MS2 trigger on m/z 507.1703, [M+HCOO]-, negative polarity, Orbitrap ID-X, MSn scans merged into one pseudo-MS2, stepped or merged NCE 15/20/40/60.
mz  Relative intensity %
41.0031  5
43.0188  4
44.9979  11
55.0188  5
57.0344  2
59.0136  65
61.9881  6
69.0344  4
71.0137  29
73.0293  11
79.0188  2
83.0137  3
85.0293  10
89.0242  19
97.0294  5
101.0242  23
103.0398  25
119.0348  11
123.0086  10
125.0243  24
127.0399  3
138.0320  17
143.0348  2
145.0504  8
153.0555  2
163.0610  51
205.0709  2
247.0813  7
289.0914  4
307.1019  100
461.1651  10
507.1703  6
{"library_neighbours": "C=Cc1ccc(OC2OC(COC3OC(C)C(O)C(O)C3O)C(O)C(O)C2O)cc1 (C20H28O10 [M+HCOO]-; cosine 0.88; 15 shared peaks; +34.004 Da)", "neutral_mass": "462.1737", "formula": "C20H30O12", "class": "Carbohydrates and carbohydrate conjugates", "smiles": "COc1ccc(OC2OC(COC3OC(C)C(O)C(O)C3O)C(O)C(O)C2O)cc1OC"}
